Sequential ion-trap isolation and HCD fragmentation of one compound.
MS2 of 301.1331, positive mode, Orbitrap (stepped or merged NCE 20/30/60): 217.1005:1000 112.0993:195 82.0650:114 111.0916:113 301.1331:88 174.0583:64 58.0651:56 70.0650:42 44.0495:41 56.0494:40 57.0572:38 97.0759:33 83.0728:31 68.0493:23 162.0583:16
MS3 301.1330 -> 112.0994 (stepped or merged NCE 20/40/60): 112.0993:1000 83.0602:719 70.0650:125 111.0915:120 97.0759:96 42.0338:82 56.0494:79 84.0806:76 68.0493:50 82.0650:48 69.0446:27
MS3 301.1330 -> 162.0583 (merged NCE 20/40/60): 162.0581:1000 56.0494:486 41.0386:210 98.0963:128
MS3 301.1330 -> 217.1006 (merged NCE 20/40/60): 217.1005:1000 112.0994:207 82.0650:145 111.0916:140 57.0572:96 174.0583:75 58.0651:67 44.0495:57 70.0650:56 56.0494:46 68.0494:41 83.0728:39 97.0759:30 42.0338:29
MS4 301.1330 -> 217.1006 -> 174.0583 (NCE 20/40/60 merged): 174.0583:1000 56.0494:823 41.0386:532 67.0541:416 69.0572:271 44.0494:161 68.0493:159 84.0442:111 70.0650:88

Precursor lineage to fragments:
C12H21N4O3S+ -(C6H9N2O3S)-> C6H12N2+
C12H21N4O3S+ -(C6H9N3O)-> C6H12NO2S+
C12H21N4O3S+ -(C3H4N2O)-> C9H17N2O2S+ -(C2H5N)-> C7H12NO2S+
ADDUCT: [M+H]+
FORMULA: C12H20N4O3S
SMILES: Cc1nc(CN2CCCN(S(=O)(=O)C3CC3)CC2)no1
